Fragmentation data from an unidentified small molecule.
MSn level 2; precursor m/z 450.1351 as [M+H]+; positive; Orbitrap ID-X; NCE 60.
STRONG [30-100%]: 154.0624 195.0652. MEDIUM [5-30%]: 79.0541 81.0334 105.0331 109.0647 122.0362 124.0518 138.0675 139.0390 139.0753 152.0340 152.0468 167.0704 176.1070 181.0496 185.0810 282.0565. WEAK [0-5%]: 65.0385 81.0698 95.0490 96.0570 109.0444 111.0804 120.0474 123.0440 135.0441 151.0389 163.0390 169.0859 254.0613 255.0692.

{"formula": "C25H20FNO6", "smiles": "COc1cc(C(=O)Nc2ccc3oc(-c4ccccc4F)cc(=O)c3c2)cc(OC)c1OC"}
